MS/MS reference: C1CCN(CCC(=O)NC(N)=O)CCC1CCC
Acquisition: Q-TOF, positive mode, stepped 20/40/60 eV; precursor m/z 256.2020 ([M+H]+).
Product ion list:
Dominant [over 30%]:
154.1596 [C10H20N+], 239.1760 [C13H23N2O2+]
Intermediate [5 to 30%]:
142.1597 [C9H20N+], 213.1966 [C12H25N2O+], 256.2027 [C13H26N3O2+]
Minor [up to 5%]:
72.0446 [C3H6NO+], 115.0506 [C4H7N2O2+]
Ion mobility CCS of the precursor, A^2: 164.7
